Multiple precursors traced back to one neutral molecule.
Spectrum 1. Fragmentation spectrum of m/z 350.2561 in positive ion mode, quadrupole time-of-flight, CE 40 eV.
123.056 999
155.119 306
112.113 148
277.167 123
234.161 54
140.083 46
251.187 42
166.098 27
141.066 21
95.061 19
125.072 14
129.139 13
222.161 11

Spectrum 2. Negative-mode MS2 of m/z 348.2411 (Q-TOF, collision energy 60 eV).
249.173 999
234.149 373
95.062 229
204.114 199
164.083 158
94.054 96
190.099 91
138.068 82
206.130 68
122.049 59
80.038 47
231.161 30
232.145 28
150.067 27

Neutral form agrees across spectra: 349.2488 from 350.2561 as [M+H]+, 349.2484 from 348.2411 as [M-H]-.
Question: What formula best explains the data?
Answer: C18H31N5O2
Question: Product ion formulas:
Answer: from the [M-H]- precursor, 249.173 C13H21N4O-; 204.114 C11H14N3O-; 164.083 C8H10N3O-; 95.062 C5H7N2-; 94.054 C5H6N2-
Question: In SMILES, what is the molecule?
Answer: CCc1nc(C(=O)N2CCCC(C(C)NC(=O)NC(C)(C)C)C2)c[nH]1
